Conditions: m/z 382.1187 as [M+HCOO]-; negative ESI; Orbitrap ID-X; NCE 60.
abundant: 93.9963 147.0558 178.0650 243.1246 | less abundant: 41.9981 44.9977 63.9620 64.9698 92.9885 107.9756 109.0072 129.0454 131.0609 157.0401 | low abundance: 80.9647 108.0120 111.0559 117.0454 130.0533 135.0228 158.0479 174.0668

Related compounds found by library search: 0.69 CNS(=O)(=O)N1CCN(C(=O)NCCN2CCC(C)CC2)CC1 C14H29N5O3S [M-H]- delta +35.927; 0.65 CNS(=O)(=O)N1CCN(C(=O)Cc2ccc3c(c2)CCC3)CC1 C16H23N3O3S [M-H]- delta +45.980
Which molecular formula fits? C14H19N5O3S
Fragment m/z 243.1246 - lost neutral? C2H5NO4S
Telltale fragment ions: 41.9981 = cyanate
Functional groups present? amide, sulfonamide, pyridine, piperazine
What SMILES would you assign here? CNS(=O)(=O)N1CCN(C(=O)Cc2c[nH]c3ncccc23)CC1
